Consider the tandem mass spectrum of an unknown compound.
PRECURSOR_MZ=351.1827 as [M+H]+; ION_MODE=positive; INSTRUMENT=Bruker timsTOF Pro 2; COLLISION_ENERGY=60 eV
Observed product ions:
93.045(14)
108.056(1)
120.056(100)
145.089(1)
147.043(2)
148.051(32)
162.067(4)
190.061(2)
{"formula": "C20H22N4O2", "smiles": "Cc1ccc2c(c1C)N(C(=O)c1nc(-c3cnn(C)c3)oc1C)CCC2"}
